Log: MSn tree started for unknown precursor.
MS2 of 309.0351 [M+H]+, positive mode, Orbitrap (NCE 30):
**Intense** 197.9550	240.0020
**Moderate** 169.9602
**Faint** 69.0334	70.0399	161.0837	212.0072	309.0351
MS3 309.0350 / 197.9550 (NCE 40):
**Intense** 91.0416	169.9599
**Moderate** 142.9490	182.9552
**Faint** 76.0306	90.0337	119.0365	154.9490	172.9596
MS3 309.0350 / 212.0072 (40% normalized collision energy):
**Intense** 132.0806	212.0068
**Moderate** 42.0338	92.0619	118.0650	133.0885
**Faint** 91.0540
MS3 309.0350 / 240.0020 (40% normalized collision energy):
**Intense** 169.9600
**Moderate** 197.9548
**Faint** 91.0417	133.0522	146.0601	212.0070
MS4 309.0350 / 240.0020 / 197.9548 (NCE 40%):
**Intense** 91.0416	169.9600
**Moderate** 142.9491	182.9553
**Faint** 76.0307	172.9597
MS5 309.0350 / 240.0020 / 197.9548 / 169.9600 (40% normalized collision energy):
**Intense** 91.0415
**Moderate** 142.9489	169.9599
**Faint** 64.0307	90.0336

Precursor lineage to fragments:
C12H14BrN4O+, minus C5H9N3 gives C7H5BrNO+
C12H14BrN4O+, minus C3H3N3O gives C9H11BrN+
C12H14BrN4O+, minus C2H3N3 gives C10H11BrNO+, minus C3H6 gives C7H5BrNO+, minus CO gives C6H5BrN+
{"formula": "C12H13BrN4O", "smiles": "CC(Cn1cncn1)C(=O)Nc1ccc(Br)cc1", "name": "N-(4-bromophenyl)-2-methyl-3-(1H-1,2,4-triazol-1-yl)propanamide"}
